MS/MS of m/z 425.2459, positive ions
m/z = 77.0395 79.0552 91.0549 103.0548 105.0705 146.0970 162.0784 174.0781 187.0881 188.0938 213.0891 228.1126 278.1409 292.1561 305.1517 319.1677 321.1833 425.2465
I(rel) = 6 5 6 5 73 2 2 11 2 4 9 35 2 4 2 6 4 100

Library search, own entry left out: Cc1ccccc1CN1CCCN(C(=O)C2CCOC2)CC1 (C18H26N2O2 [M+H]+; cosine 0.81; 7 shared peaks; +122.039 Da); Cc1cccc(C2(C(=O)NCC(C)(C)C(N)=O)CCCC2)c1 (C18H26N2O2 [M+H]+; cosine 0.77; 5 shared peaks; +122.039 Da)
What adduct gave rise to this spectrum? [M+H]+
What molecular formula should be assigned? C26H28N6
Any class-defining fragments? 91.0549 = benzyl/tropylium; 77.0395 = phenyl
Connectivity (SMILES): Cc1ccccc1Cn1c(-c2ccccn2)nnc1N1CCN(Cc2ccccc2)CC1
Instrument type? Bruker timsTOF Pro 2
CE: 20/40/60 eV combined
CCS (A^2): 205.1
